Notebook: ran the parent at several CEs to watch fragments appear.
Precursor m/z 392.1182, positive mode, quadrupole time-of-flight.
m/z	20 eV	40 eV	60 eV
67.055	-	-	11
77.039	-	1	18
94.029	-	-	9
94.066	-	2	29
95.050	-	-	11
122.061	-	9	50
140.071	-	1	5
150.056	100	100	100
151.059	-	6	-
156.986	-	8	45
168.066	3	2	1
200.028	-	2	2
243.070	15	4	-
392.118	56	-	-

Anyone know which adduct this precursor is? [M+H]+. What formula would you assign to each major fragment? 243.070 C11H13ClFN2O+, 156.986 C7H3ClFO+. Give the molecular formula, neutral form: C19H19ClFN3O3. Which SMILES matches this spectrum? CCc1c[nH]c(=O)c(C(=O)N2CCN(C(=O)c3c(F)cccc3Cl)CC2)c1.
